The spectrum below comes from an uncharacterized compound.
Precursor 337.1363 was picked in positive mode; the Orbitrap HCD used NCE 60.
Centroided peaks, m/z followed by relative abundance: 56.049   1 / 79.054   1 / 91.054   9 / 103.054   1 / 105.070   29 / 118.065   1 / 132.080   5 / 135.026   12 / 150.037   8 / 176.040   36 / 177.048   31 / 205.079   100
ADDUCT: [M+H]+
NEUTRAL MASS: 336.1296
PRECURSOR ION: C20H21N2OS+
FRAGMENTS: 205.079 C11H13N2S+, 177.048 C9H9N2S+, 176.040 C9H8N2S+, 132.080 C9H10N+, 105.070 C8H9+, 91.054 C7H7+
DIAGNOSTIC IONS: 91.054 = benzyl/tropylium
FORMULA: C20H20N2OS
RDBE: 12
GROUPS: amide; benzene ring; thiazole
SMILES: CCN(C(=O)CCc1ccccc1)c1nc(-c2ccccc2)cs1
NAME: N-ethyl-3-phenyl-N-(4-phenyl-1,3-thiazol-2-yl)propanamide
